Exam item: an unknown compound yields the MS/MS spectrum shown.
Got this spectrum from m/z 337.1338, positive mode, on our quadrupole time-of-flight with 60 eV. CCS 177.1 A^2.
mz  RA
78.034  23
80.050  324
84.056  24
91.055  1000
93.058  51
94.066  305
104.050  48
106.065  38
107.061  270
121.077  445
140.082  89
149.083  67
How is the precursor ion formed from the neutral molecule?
[M+H]+
Elemental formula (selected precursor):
C15H21N4O3S+
Top-ranked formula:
C15H20N4O3S
What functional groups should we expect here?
methoxy, sulfonamide, benzene ring, pyrrolidine
Inferred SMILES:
COC1CN(S(=O)(=O)c2ccc(C)cc2)CC1c1cn(C)nn1
